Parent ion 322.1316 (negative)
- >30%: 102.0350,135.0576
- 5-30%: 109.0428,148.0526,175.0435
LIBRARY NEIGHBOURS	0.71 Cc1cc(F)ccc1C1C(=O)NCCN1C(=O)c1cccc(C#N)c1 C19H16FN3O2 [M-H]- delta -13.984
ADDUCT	[M-H]-
CANDIDATE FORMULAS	C14H26FNO2S2 (-0.1 ppm), C17H17N5O2 (+2.0 ppm), C9H18F5N5O2 (+2.5 ppm), C12H15F2N9 (-9.2 ppm); 35 CHNOPSFCl formulas within 10 ppm
FORMULA	C17H17N5O2
FRAGMENTS	148.0526 C7H6N3O-, 135.0576 C7H7N2O-, 109.0428 C5H5N2O-, 102.0350 C7H4N-
RDBE	12
SMILES	Cn1cnc2c(c1=O)CCN(C(=O)NCc1ccc(C#N)cc1)C2
NAME	N-[(4-cyanophenyl)methyl]-3-methyl-4-oxo-3H,4H,5H,6H,7H,8H-pyrido[3,4-d]pyrimidine-7-carboxamide
INSTRUMENT	Bruker timsTOF Pro 2
COLLISION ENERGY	60 eV
CCS	183.7
